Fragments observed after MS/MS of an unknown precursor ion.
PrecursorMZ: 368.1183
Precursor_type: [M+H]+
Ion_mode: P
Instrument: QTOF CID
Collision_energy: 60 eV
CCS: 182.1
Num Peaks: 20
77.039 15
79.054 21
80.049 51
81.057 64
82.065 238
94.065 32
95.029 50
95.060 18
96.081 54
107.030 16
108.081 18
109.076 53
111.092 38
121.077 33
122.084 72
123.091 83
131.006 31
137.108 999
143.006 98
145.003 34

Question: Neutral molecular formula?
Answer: C17H19ClFN3O3
Question: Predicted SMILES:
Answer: Cc1nn(C)c(C)c1C(C)C(=O)NC(C(=O)O)c1ccc(Cl)c(F)c1
